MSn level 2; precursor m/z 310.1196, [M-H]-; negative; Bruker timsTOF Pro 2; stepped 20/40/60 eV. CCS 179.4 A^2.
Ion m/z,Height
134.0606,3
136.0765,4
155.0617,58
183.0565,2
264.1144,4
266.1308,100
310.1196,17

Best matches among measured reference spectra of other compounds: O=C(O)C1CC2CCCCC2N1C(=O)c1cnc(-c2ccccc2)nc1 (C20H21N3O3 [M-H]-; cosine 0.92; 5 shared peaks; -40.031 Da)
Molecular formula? C17H17N3O3
Give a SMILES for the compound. O=C(O)C1CCCCN1C(=O)c1cnc(-c2ccccc2)nc1
